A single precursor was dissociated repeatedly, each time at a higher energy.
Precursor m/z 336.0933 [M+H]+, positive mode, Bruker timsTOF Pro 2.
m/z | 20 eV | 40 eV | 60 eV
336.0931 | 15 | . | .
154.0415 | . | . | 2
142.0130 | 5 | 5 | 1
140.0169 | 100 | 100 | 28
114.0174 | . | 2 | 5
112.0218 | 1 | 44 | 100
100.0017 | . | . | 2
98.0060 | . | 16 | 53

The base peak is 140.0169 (C6H6NOS+) when the collision energy is low and 112.0218 (C5H6NS+) when it is high.
Q: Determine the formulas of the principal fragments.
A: 140.0169 C6H6NOS+, 112.0218 C5H6NS+, 98.0060 C4H4NS+
Q: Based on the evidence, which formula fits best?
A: C16H18ClN3OS
Q: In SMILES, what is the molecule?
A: O=C(CCc1nccs1)N1CCN(c2cccc(Cl)c2)CC1
